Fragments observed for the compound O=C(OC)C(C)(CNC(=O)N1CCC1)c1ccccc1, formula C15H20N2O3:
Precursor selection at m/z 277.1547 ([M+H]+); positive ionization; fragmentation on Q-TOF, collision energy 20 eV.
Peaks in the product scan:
mz,intensity
217.1341,100
245.1290,40
84.0452,13
113.0717,13
277.1553,8
192.1027,3
